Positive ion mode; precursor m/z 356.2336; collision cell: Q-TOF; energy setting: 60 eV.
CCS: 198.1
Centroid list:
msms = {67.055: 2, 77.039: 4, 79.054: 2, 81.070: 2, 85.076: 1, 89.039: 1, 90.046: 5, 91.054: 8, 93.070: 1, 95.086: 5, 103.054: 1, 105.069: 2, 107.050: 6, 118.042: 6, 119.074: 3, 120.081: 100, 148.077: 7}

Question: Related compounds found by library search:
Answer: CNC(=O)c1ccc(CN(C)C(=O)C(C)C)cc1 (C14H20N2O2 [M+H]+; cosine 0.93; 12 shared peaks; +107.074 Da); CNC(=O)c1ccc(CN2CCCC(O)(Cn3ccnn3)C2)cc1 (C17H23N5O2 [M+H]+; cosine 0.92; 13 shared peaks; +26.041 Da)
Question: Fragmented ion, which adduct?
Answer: [M+H]+
Question: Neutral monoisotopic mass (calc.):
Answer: 355.2260
Question: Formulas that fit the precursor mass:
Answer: C13H31ClFN7O (+0.2 ppm), C21H29N3O2 (+1.0 ppm), C13H33N5O4S (+2.8 ppm); 30 CHNOPSFCl formulas within 10 ppm
Question: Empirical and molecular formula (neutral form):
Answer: C21H29N3O2
Question: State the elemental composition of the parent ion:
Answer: C21H30N3O2+
Question: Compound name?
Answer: 4-{[4-(2-{bicyclo[3.1.0]hexan-2-yl}acetyl)piperazin-1-yl]methyl}-N-methylbenzamide
Question: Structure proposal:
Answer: CNC(=O)c1ccc(CN2CCN(C(=O)CC3CCC4CC34)CC2)cc1
